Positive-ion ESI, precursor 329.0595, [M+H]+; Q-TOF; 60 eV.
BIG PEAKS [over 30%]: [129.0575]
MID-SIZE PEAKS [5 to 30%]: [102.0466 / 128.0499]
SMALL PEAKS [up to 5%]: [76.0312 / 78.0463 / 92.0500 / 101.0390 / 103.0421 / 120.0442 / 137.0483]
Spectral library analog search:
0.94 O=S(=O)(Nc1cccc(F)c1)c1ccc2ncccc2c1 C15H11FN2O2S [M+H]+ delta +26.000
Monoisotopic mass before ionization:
328.0518
MolecularFormula:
C16H12N2O4S
Which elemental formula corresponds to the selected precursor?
C16H13N2O4S+
Q: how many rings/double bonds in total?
12
Predicted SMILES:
O=C(O)c1cccc(NS(=O)(=O)c2cccc3ncccc23)c1
